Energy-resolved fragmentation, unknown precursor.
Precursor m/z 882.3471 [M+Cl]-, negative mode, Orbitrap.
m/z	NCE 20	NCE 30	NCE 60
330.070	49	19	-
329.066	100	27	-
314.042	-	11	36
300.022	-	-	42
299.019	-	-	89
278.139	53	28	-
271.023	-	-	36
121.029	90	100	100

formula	C46H57NO14
class	Lipids and lipid-like molecules / Prenol lipids
smiles	CCCCCC(=O)NC(c1ccccc1)C(O)C(=O)OC1CC2(O)C(OC(=O)c3ccccc3)C3C4(OC(C)=O)COC4CC(O)C3(C)C(=O)C(OC(C)=O)C(=C1C)C2(C)C
name	Taxol C
